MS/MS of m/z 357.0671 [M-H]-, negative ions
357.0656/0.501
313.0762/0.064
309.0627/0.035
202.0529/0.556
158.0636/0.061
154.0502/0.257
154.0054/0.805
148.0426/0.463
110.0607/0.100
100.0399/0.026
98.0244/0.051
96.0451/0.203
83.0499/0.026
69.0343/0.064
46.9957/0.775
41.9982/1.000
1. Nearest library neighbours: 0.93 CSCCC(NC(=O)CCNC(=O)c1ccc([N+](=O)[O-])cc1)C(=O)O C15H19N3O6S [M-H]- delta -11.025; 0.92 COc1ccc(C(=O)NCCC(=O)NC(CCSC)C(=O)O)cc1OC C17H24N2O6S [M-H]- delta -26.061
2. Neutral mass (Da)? 358.0754
3. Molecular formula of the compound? C15H19ClN2O4S
4. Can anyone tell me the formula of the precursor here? C15H18ClN2O4S-
5. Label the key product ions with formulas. 202.0529 C8H12NO3S-; 154.0502 C7H8NO3-; 148.0426 C5H10NO2S-; 110.0607 C6H8NO-; 96.0451 C5H6NO-; 69.0343 C4H5O-; 46.9957 CH3S-; 41.9982 CNO-
6. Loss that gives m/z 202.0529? C7H6ClNO
7. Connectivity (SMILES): C(CNC(=O)c1ccc(Cl)cc1)C(=O)NC(CCSC)C(=O)O
8. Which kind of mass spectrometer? Orbitrap ID-X, MSn scans merged into one pseudo-MS2
9. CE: stepped or merged NCE 20/30/40/60
